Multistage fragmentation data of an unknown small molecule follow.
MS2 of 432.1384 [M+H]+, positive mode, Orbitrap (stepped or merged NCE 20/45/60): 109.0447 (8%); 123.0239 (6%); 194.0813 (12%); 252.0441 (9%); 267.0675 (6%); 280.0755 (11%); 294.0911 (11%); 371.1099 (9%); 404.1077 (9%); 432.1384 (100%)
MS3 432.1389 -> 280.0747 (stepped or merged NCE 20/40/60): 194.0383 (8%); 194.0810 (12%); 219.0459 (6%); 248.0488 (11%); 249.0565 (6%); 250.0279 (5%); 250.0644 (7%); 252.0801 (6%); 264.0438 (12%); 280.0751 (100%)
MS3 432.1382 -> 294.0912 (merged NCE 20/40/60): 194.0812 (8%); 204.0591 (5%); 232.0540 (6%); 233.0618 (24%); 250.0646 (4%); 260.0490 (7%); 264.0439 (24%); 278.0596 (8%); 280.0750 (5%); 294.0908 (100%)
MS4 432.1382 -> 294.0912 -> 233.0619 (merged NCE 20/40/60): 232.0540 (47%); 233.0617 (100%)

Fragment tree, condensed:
C21H23FN3O4S+ -(C9H9FO)-> C12H14N3O3S+
Formula	C21H22FN3O4S
Smiles	CCn1c(SCC(=O)c2ccc(F)cc2)nnc1-c1cc(OC)c(OC)c(OC)c1
